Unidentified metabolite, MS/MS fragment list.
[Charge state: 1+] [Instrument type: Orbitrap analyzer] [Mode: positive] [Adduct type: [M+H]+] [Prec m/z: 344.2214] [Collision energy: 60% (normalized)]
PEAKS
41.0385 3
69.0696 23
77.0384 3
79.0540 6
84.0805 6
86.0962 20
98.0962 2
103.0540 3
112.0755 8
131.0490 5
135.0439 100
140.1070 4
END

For [M+H]+ the neutral molecule weighs 344.2214 - 1.0073 = 343.2141.
My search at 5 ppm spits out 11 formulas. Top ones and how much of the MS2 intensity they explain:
C15H30N5O2P +1.2 ppm, 97%
C21H29NO3 -1.8 ppm, 100%
C14H26FN7O2 +2.7 ppm, 97%
Fragment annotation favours C21H29NO3, with a -1.8 ppm error and RDBE of 8.
Given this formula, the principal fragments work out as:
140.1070 C8H14NO+, loss of C13H16O2
135.0439 C8H7O2+, loss of C13H23NO
131.0490 C9H7O+, loss of C12H23NO2
112.0755 C6H10NO+, loss of C15H20O2
103.0540 C8H7+, loss of C13H23NO3
86.0962 C5H12N+, loss of C16H18O3
84.0805 C5H10N+, loss of C16H20O3; tetrahydropyridinium (piperidine type)
79.0540 C6H7+, loss of C15H23NO3
69.0696 C5H9+, loss of C16H21NO3
Fragment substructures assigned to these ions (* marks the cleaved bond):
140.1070 *CCC(=O)N1CCCCC1
112.0755 *C(=O)N1CCCCC1
86.0962 *N1CCCCC1
84.0805 *N1CCCCC1
Conclusion: Piperoleine B, C21H29NO3, O=C(CCCCCCC=Cc1ccc2c(c1)OCO2)N1CCCCC1.
npclassifier: Alkaloids > Lysine alkaloids > Piperidine alkaloids
Reported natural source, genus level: Piper
